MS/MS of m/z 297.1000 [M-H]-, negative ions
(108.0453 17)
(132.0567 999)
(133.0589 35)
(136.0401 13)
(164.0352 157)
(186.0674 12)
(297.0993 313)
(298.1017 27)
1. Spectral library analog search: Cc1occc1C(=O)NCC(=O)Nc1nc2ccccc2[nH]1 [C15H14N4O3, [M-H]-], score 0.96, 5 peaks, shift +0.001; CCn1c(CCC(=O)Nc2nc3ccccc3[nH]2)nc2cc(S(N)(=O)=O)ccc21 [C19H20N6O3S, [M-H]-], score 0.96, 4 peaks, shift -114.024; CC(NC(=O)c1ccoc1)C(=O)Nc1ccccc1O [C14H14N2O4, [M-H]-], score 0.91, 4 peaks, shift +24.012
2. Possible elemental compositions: C12H15FN4O4 (-1.5 ppm), C15H14N4O3 (+2.3 ppm), C9H16F2N4O5 (-5.4 ppm), C9H15N8O2P (+5.8 ppm), C10H20F2N4S2 (-8.3 ppm); 38 CHNOPSFCl formulas within 10 ppm
3. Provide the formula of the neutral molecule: C15H14N4O3
4. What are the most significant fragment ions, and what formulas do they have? 164.0352 C8H6NO3-, 132.0567 C7H6N3-
5. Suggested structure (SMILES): CC(NC(=O)c1ccoc1)C(=O)Nc1nc2ccccc2[nH]1
6. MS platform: Bruker timsTOF Pro 2
7. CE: stepped 20/40/60 eV
8. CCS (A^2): 172.6
